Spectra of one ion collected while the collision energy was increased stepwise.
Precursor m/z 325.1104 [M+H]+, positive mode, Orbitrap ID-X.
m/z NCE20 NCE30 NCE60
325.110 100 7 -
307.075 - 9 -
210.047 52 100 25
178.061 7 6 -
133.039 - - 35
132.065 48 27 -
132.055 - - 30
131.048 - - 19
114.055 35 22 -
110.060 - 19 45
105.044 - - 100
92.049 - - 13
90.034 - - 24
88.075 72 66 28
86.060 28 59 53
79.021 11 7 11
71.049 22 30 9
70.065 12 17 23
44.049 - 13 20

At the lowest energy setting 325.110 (C14H15F2N4O3+) is the base peak; at the highest, 105.044 (C6H5N2+) is.
1. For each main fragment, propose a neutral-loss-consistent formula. 210.047 C9H6F2N3O+; 133.039 C7H5N2O+; 132.055 C7H6N3+; 131.048 C7H5N3+; 114.055 C5H8NO2+; 105.044 C6H5N2+; 92.049 C6H6N+; 90.034 C6H4N+
2. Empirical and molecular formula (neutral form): C14H14F2N4O3
3. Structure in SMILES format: O=C(Nc1ccc(-c2noc(C(F)F)n2)cc1)N1CCCCO1
